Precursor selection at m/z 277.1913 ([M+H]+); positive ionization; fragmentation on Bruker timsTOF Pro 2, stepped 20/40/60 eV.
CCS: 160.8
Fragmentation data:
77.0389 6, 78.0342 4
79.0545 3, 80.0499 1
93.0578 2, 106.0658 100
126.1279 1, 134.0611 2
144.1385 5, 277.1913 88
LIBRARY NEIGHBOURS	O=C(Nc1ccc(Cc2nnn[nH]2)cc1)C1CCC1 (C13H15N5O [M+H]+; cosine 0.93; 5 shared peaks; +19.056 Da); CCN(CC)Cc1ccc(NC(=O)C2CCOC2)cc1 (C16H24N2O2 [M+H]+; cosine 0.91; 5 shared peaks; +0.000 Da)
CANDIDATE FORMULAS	C16H24N2O2 (+0.9 ppm), C9H24N8S (-1.6 ppm), C14H29O3P (-5.1 ppm), C15H29ClO2 (-5.7 ppm), C9H21FN8O (+6.5 ppm); 8 CHNOPSFCl formulas within 10 ppm
FORMULA	C16H24N2O2
PRECURSOR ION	C16H25N2O2+
SMILES	O=C(CCc1ccncc1)N1CCCC(CCO)CC1
